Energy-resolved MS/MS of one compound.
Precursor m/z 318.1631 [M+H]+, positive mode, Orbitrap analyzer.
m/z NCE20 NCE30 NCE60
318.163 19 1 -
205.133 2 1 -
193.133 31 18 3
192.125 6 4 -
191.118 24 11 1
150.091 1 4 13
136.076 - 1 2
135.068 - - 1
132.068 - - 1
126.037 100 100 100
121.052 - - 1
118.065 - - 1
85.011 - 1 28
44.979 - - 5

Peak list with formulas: 193.133 C11H17N2O+, 191.118 C11H15N2O+, 150.091 C9H12NO+, 126.037 C6H8NS+
Proposed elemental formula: C17H23N3OS
Write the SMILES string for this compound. COc1ccccc1N1CCN(Cc2sc(C)nc2C)CC1
State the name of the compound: 1-[(2,4-dimethyl-1,3-thiazol-5-yl)methyl]-4-(2-methoxyphenyl)piperazine
